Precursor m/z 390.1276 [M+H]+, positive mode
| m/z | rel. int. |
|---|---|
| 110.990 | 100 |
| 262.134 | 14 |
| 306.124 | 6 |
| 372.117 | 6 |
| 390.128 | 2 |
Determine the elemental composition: C22H19N3O2S. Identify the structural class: Benzenoids > Benzene and substituted derivatives > Anilides. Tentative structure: CC(C)c1ccc(NC(=O)c2cccs2)c(-c2nc3ccccc3[nH]c2=O)c1. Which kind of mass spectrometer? Orbitrap ID-X. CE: NCE 30%.
